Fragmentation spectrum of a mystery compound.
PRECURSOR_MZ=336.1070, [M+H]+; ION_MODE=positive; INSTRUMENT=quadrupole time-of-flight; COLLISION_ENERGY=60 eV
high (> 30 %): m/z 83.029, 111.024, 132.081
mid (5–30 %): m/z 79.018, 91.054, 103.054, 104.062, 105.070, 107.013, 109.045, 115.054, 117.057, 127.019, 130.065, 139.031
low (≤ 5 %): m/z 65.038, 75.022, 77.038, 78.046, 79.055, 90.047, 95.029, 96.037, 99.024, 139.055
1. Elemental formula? C17H18FNO3S
2. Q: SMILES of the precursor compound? CCOc1cc(S(=O)(=O)N2CCc3ccccc3C2)ccc1F
